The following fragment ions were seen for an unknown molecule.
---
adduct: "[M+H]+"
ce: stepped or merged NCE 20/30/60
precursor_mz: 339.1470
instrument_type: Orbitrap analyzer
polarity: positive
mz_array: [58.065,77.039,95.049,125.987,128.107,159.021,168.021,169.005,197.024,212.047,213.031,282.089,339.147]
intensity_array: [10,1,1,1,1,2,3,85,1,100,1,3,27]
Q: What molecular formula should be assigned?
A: C17H23ClN2O3
Q: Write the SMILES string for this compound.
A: CCN1CCC2(CC1)OCCN2C(=O)c1ccc(OC)c(Cl)c1
Q: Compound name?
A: 4-(3-chloro-4-methoxybenzoyl)-8-ethyl-1-oxa-4,8-diazaspiro[4.5]decane
